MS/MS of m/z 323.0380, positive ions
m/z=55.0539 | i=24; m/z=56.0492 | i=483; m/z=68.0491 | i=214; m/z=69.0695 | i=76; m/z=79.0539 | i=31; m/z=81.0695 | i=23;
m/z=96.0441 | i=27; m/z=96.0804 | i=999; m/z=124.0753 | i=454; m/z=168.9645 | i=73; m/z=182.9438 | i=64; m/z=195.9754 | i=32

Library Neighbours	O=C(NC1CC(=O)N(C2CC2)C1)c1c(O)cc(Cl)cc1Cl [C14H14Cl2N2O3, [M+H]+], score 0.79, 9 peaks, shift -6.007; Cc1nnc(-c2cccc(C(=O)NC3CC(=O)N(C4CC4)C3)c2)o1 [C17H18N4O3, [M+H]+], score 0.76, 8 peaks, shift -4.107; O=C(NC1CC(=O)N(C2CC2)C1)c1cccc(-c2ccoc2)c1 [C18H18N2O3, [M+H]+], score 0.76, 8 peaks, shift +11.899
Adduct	[M+H]+
Formula	C14H15BrN2O2
Fragments	195.9754 C8H7BrN+; 182.9438 C7H4BrO+; 124.0753 C7H10NO+; 96.0804 C6H10N+; 79.0539 C6H7+; 68.0491 C4H6N+; 56.0492 C3H6N+
Rdbe	8
Groups	amide, lactam, benzene ring, aryl bromide
Name	4-bromo-N-(1-cyclopropyl-5-oxopyrrolidin-3-yl)benzamide
Smiles	C1C(=O)N(C2CC2)CC1NC(=O)c1ccc(Br)cc1
Instrument	Orbitrap ID-X
Collision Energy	60% (normalized)
